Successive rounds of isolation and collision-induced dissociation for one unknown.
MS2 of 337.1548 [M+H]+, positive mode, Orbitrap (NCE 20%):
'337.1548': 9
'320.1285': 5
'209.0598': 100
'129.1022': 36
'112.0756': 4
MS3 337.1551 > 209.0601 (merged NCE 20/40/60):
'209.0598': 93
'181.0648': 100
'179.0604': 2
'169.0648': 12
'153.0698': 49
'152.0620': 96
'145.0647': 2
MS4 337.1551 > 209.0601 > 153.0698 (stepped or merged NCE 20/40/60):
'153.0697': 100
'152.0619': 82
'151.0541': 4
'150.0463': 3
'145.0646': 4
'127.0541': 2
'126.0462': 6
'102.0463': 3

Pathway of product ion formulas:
C20H21N2O3+ -(C6H12N2O)-> C14H9O2+ -(C2O2)-> C12H9+
What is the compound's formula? C20H20N2O3. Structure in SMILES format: c1(CC(=O)N2CCCC(C(N)=O)C2)cc2c(ccc3ccccc32)o1.
